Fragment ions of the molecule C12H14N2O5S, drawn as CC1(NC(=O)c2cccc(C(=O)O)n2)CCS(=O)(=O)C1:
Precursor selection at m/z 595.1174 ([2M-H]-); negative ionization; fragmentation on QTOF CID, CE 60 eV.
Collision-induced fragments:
<peaks>
78.986 (9) CH3O2S-
121.040 (17) C6H5N2O-
189.103 (2) C11H13N2O-
253.065 (100) C11H13N2O3S-
</peaks>
Ion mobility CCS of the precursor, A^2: 234.8
